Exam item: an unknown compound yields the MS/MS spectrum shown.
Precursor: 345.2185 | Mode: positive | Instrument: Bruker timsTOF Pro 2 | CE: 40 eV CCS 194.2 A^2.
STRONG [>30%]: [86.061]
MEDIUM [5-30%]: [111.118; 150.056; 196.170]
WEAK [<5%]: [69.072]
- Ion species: [M+H]+
- Calculate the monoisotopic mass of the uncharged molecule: 344.2100
- Precursor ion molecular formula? C20H29N2O3+
- Peak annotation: 196.170 C12H22NO+, 111.118 C8H15+, 86.061 C4H8NO+
- What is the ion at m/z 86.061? C4H8NO+
- Loss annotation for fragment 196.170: C8H7NO2
- Elemental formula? C20H28N2O3
- RDBE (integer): 8
- Which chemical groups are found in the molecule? amide; methoxy; nitrile; benzene ring
- Write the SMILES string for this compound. COc1cc(C#N)ccc1OCCCC(=O)NC1CCCC(C)C1C
- What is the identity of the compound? 4-(4-cyano-2-methoxyphenoxy)-N-(2,3-dimethylcyclohexyl)butanamide
